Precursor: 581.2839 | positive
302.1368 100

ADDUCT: [2M+Na]+
NEUTRAL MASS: 279.1471
FORMULA: C15H21NO4
FRAGMENTS: 302.1368 C15H21NNaO4+
INSTRUMENT: Bruker timsTOF Pro 2
COLLISION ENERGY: 40 eV
CCS: 250.1
